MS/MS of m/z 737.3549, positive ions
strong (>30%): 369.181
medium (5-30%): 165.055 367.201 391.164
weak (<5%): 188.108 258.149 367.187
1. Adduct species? [2M+H]+
2. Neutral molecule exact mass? 368.1736
3. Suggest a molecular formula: C21H24N2O4
4. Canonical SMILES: COc1cccc(C(=O)NCc2ccc(C(=O)N3CCCC3)cc2)c1OC
5. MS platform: Bruker timsTOF Pro 2
6. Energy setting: 40 eV
7. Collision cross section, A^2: 265.5
